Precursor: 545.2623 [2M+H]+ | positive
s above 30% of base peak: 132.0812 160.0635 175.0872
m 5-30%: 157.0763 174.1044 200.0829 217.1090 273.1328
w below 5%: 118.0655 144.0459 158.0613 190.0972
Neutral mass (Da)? 272.1273. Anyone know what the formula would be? C14H16N4O2. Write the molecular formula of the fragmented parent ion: C28H33N8O4+. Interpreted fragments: 217.1090 C11H13N4O+, 200.0829 C11H10N3O+, 175.0872 C10H11N2O+, 157.0763 C10H9N2+, 132.0812 C9H10N+. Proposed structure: CCc1nc(CNc2cccc3c2CCNC3=O)no1. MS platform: Bruker timsTOF Pro 2. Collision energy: 60 eV. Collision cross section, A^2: 222.3.
